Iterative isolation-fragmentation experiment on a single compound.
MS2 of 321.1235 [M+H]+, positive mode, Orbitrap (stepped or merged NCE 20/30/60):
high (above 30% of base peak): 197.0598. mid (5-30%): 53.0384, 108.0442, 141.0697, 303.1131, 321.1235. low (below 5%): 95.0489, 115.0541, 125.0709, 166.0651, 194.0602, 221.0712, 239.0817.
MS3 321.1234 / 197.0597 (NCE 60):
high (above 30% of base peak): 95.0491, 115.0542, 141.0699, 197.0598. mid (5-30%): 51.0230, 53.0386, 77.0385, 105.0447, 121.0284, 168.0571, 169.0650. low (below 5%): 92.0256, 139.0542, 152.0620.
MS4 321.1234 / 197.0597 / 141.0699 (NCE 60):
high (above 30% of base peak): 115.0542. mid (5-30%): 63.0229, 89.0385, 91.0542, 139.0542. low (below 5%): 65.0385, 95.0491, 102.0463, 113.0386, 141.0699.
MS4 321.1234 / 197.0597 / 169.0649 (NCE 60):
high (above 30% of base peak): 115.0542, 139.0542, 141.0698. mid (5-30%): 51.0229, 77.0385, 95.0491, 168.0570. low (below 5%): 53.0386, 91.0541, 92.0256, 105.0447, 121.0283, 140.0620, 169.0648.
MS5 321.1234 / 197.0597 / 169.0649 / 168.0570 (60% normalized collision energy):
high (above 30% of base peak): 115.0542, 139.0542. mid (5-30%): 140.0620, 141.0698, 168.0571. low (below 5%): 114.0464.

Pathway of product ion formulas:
C19H17N2O3+, minus C6H8N2O gives C13H9O2+, minus C2O2 gives C11H9+
C19H17N2O3+, minus C6H8N2O gives C13H9O2+, minus CO gives C12H9O+, minus H gives C12H8O+
{"formula": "C19H16N2O3", "class": "Benzene and substituted derivatives / Diphenylethers", "smiles": "Cc1ccc(C=NNC(=O)c2ccccc2Oc2ccccc2)o1"}
